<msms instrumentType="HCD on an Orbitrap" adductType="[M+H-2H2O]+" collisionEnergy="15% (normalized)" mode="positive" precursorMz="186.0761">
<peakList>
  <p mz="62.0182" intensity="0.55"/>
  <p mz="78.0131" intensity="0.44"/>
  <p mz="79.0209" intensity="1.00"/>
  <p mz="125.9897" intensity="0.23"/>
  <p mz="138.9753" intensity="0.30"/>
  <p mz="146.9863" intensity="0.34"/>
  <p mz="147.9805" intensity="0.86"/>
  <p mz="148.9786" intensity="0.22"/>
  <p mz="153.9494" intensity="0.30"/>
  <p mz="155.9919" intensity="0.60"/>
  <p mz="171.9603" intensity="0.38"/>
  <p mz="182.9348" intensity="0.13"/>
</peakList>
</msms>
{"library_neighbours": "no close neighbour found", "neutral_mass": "221.0899", "candidate_formulas": "C8H15NO6 (+0.1 ppm), C9H19NOS2 (-3.9 ppm)", "formula": "C8H15NO6", "precursor_ion": "C8H12NO4+", "np_class": "Carbohydrates > Aminosugars and aminoglycosides", "groups": "amide; alcohol", "smiles": "O1C(O)C(NC(C)=O)C(O)C(O)C1CO", "reported_from": "Homo sapiens, Escherichia coli, Caenorhabditis elegans"}
